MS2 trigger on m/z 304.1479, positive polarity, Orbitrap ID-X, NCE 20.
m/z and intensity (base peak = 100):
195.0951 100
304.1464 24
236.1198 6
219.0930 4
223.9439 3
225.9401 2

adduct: [M+H]+
candidate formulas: C16H21N3OS (+0.3 ppm), C8H23ClFN7S (-0.7 ppm), C13H19F2N3O3 (+3.9 ppm); 12 CHNOPSFCl formulas within 5 ppm
formula: C16H21N3OS
fragments: 195.0951 C10H15N2S+
smiles: Cc1cccnc1OCC1CCN(c2ncc(C)s2)CC1
